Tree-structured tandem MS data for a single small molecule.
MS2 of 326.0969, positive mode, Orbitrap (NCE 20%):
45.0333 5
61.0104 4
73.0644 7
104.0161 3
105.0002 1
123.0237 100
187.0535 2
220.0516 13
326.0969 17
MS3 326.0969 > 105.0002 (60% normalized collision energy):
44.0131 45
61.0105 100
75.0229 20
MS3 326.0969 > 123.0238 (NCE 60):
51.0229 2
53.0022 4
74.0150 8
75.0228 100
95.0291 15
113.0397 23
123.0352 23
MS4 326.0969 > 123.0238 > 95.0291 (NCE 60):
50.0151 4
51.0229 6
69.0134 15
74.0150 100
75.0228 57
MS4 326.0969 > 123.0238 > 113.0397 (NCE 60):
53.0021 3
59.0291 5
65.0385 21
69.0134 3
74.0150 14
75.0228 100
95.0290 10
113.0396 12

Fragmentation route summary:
C14H17FN3O3S+ -(C7H13N3O2S)-> C7H4FO+ -(CO)-> C6H4F+
{"adduct": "[M+H]+", "formula": "C14H16FN3O3S", "smiles": "CCOCCSc1nnc(CNC(=O)c2ccc(F)cc2)o1"}
